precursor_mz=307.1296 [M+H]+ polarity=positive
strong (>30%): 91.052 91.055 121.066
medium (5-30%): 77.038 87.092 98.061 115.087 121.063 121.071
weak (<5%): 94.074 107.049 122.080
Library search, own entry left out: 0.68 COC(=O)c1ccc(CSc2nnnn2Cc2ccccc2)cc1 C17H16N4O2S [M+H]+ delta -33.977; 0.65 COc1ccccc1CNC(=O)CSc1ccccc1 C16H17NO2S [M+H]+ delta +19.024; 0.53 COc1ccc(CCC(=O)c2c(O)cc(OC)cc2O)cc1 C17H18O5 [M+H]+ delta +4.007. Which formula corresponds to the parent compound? C15H18N2O5. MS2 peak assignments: 121.066 C8H9O+, 115.087 C5H11N2O+, 107.049 C7H7O+, 98.061 C5H8NO+, 91.055 C7H7+, 87.092 C4H11N2+, 77.038 C6H5+. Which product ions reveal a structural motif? 91.055 = benzyl/tropylium, 77.038 = phenyl. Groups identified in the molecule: carboxylic acid; amide; methoxy; benzene ring; piperazine. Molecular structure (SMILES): COc1ccccc1CC(=O)N1CCN(C(=O)C(=O)O)CC1. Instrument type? Bruker timsTOF Pro 2. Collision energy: 40 eV. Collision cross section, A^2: 170.5.
